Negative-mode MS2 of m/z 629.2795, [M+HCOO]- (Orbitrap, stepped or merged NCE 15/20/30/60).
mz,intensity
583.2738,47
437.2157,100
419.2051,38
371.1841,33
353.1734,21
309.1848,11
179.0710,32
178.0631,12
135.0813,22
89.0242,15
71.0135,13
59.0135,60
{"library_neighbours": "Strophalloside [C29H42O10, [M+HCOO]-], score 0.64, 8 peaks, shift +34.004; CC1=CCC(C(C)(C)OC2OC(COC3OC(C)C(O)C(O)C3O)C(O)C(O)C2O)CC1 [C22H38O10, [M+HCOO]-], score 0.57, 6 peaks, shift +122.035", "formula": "C29H44O12", "precursor_ion": "C30H45O14-", "diagnostic_ions": "59.0135 = acetate or sugar cross-ring ion", "np_class": "Terpenoids / Steroids / Cardenolides", "smiles": "CC1OC(OC2CC(O)C3(CO)C4C(O)CC5(C)C(C6=CC(=O)OC6)CCC5(O)C4CCC3(O)C2)C(O)C(O)C1O", "name": "ouabain", "reported_from": "Strophanthus kombe, Strophanthus gratus, Acokanthera schimperi and others"}
